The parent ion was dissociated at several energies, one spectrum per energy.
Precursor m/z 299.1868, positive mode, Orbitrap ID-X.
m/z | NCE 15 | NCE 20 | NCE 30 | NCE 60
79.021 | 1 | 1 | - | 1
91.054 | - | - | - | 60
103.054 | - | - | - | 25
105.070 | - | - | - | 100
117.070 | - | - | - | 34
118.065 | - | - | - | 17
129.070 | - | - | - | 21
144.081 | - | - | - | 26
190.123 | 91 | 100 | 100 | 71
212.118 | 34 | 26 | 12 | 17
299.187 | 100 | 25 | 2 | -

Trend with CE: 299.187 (C17H23N4O+) dominant early, 105.070 (C8H9+) dominant late.
ADDUCT	[M+H]+
FRAGMENTS	212.118 C13H14N3+; 190.123 C12H16NO+; 144.081 C10H10N+; 129.070 C10H9+; 118.065 C8H8N+; 117.070 C9H9+; 105.070 C8H9+; 103.054 C8H7+
FORMULA	C17H22N4O
SMILES	O1CCN(CC(Nc2cc(C)ncn2)c2ccccc2)CC1
